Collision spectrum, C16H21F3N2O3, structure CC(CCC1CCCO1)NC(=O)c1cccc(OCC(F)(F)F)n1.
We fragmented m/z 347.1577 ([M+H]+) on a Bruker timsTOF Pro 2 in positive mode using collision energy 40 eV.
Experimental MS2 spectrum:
[176.032, 100](C7H5F3NO+) [204.027, 53](C8H5F3NO2+) [67.054, 13](C5H7+) [109.101, 12](C8H13+) [71.049, 12](C4H7O+) [221.053, 8](C8H8F3N2O2+) [81.070, 8](C6H9+) [247.069, 8](C10H10F3N2O2+) [93.021, 4](C5H3NO+) [194.042, 4] [85.065, 2](C5H9O+)
Collision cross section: 176.1
